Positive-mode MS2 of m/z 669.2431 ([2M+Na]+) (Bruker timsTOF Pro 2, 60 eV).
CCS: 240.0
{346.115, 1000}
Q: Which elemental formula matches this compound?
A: C18H17N3O3
